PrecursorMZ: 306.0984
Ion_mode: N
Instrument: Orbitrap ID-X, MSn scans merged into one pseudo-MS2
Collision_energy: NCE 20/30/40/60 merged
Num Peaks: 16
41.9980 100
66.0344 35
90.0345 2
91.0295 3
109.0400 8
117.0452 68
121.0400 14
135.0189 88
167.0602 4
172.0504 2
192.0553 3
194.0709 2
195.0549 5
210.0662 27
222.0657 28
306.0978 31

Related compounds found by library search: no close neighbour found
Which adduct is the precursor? [M-H]-
Elemental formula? C16H13N5O2
Determine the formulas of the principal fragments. 117.0452 C7H5N2-, 66.0344 C4H4N-, 41.9980 CNO-
What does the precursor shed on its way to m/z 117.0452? C9H7N3O2
Does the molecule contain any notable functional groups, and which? amide, nitrile, benzene ring
What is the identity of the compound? N-(3-cyanophenyl)-1-[(5-methyl-1,2,4-oxadiazol-3-yl)methyl]-1H-pyrrole-2-carboxamide
Structure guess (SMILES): Cc1nc(Cn2cccc2C(=O)Nc2cccc(C#N)c2)no1
